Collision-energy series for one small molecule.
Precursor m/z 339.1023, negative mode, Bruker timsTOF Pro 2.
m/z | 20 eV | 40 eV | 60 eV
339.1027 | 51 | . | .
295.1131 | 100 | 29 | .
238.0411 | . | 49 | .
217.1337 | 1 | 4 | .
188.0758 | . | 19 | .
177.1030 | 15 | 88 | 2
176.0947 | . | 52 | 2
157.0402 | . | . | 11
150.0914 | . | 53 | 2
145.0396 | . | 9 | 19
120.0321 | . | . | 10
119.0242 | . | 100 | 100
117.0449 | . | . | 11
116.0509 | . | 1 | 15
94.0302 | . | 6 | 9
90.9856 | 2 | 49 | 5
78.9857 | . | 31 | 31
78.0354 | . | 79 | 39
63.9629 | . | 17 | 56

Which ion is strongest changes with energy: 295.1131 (C14H19N2O3S-) at the low end, 119.0242 (C6H3N2O-) at the high end.
Fragmented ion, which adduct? [M-H]-
Which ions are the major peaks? 295.1131 C14H19N2O3S-; 238.0411 C10H10N2O3S-; 188.0758 C8H14NO2S-; 177.1030 C10H13N2O-; 157.0402 C9H5N2O-; 145.0396 C8H5N2O-; 119.0242 C6H3N2O-; 90.9856 C2H3O2S-
Based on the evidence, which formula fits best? C15H20N2O5S
Structural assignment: CCCCN(C(=O)c1ccc(C(=O)O)nc1)C1CCS(=O)(=O)C1
Which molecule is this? 5-[butyl(1,1-dioxo-1lambda6-thiolan-3-yl)carbamoyl]pyridine-2-carboxylic acid
